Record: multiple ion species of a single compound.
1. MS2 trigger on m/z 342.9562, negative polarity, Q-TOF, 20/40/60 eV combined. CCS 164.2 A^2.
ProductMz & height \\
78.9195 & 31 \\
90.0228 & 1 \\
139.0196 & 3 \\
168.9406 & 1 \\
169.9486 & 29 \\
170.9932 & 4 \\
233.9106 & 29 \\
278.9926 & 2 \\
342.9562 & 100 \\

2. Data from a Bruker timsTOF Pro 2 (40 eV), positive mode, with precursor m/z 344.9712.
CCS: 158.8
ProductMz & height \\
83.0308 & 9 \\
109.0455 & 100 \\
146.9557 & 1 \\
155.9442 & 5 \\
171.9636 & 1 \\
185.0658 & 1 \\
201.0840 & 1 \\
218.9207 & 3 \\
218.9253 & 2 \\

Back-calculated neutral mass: 343.9635 from 342.9562 as [M-H]-, 343.9639 from 344.9712 as [M+H]+.
1. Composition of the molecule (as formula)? C12H10BrFN2O2S
2. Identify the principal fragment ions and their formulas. from the [M+H]+ precursor, 155.9442 C5H3BrN+, 109.0455 C7H6F+
3. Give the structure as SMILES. c1cc(F)cc(CS(=O)(=O)Nc2ccc(Br)cn2)c1
4. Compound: N-(5-bromopyridin-2-yl)-1-(3-fluorophenyl)methanesulfonamide
